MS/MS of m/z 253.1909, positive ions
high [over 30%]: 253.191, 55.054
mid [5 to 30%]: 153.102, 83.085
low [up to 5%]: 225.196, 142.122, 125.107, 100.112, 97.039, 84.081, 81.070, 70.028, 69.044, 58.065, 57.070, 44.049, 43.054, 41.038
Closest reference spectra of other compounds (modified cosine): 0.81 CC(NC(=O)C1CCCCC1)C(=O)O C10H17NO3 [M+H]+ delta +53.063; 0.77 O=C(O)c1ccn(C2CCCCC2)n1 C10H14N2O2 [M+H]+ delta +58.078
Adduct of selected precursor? [M+H]+
If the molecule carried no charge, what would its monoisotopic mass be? 252.1838
Top-ranked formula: C14H24N2O2
Identify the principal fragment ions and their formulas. 225.196 C13H25N2O+, 153.102 C8H13N2O+, 83.085 C6H11+, 55.054 C4H7+
Degrees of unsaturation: 4
Q: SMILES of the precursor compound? CC(C)CC1COC(C2=NC(CC(C)C)CO2)=N1
Instrument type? Orbitrap ID-X
Collision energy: NCE 20/45/60 merged
